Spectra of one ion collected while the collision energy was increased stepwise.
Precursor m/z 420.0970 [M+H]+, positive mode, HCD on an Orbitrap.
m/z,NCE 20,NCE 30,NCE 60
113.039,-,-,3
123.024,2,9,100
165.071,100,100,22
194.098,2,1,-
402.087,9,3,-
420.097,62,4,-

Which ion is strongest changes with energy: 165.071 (C10H10FO+) at the low end, 123.024 (C7H4FO+) at the high end.
Formula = C21H23BrFNO2
Smiles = O=C(CCCN1CCC(O)(c2ccc(Br)cc2)CC1)c1ccc(F)cc1
Name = bromperidol
